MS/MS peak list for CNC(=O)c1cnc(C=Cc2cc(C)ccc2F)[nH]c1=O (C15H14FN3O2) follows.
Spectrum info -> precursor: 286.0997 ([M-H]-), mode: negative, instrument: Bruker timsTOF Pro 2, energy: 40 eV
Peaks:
s [>30%]: 229.078 [C13H10FN2O-], 209.071 [C13H9N2O-], 208.064 [C13H8N2O-], 181.077 [C12H9N2-]
m [5-30%]: 286.099 [C15H13FN3O2-], 183.056, 179.060 [C12H7N2-]
w [<5%]: 265.087, 207.081, 155.062
